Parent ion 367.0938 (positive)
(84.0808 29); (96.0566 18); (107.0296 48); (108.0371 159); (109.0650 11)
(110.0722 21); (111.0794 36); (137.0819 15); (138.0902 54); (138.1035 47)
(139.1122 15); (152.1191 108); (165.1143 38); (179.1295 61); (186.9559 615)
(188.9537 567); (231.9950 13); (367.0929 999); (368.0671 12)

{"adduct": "[M+H]+", "neutral_mass": "366.0855", "formula": "C16H20BrFN4", "fragments": "186.9559 C7H5BrF+, 179.1295 C9H15N4+, 152.1191 C8H14N3+, 138.0902 C6H10N4+, 108.0371 C7H5F+", "smiles": "CC(C)Cc1nnc2n1CCN(Cc1ccc(F)c(Br)c1)C2", "name": "7-[(3-bromo-4-fluorophenyl)methyl]-3-(2-methylpropyl)-5H,6H,7H,8H-[1,2,4]triazolo[4,3-a]pyrazine", "instrument": "Bruker timsTOF Pro 2", "collision_energy": "20/40/60 eV combined", "ccs": "182.1"}
